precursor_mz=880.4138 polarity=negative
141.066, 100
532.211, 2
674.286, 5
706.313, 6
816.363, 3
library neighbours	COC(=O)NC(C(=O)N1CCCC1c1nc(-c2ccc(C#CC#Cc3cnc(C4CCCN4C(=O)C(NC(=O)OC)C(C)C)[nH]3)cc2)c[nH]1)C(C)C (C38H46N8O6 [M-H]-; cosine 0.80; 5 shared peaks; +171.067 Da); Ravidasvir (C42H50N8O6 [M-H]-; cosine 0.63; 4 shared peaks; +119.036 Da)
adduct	[M-H]-
formula	C49H55N9O7
precursor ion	C49H54N9O7-
fragments	706.313 C42H40N7O4-
class	Carboxylic acids and derivatives / Amino acids, peptides, and analogues
smiles	COC(=O)NC(C(=O)N1CCCC1c1ncc(-c2ccc3c(c2)OC(c2ccccc2)n2c-3cc3cc(-c4cnc(C5CCCN5C(=O)C(NC(=O)OC)C(C)C)[nH]4)ccc32)[nH]1)C(C)C
name	Elbasvir
instrument	Orbitrap ID-X
collision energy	NCE 30%
